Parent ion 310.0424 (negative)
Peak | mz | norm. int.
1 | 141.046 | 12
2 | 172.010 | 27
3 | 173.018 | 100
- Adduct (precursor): [M-H]-
- Possible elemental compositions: C13H14ClN3O2S (+0.5 ppm), C10H15ClFN3O3S (-3.2 ppm), C9H12F3N5S2 (+3.4 ppm), C14H6F5N3 (+4.8 ppm), C12H19Cl2NO2S (-5.4 ppm); 69 CHNOPSFCl formulas within 10 ppm
- Molecular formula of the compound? C13H14ClN3O2S
- Fragmentation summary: 173.018 C9H5N2S-; 172.010 C9H4N2S-
- Structure, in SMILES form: CC(CO)NC(=O)Nc1cccnc1-c1ccc(Cl)s1
- Exam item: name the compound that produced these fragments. 1-[2-(5-chlorothiophen-2-yl)pyridin-3-yl]-3-[(2S)-1-hydroxypropan-2-yl]urea
- Which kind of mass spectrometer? Bruker timsTOF Pro 2
- Energy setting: 40 eV
- CCS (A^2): 168.6
